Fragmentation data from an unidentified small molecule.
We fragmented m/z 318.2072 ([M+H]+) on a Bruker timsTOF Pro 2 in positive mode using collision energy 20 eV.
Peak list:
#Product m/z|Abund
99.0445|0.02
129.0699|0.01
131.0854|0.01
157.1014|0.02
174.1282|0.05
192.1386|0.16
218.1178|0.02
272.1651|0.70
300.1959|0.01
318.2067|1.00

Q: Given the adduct [M+H]+, what is the neutral mass? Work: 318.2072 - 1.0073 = 317.1999 Da.
12 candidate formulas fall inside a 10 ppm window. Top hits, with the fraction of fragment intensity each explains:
C19H27NO3 +2.6 ppm, 100%
C9H25F2N7O3 +3.9 ppm, 92%
C13H28N5O2P +5.9 ppm, 88%
C12H24FN7O2 +7.5 ppm, 90%
C19H27NO3 accounts for the largest share of fragment intensity and is selected (+2.6 ppm, RDBE 7).
How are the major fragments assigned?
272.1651 C17H22NO2+, loss of ethanol (C2H6O)
192.1386 C12H18NO+, loss of C7H10O2
174.1282 C12H16N+, loss of C7H12O3
Interpreted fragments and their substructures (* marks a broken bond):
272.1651 *C1CC(C(=O)N2CCC(c3ccccc3)C(CO)C2)C1
192.1386 *N1CCC(c2ccccc2)C(CO)C1
174.1282 *CC1CN(*)CCC1c1ccccc1
Answer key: [(3R,4R)-1-(3-ethoxycyclobutanecarbonyl)-4-phenylpiperidin-3-yl]methanol (C19H27NO3); SMILES c1cccc(C2CCN(C(=O)C3CC(OCC)C3)CC2CO)c1
